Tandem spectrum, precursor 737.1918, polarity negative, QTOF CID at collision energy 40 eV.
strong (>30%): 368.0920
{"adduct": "[2M-H]-", "formula": "C18H16ClN5O2", "precursor_ion": "C36H31Cl2N10O4-", "fragments": "368.0920 C18H15ClN5O2-", "smiles": "O=C(NCc1nc2cccnc2[nH]1)c1cc(N2CCCC2=O)ccc1Cl"}
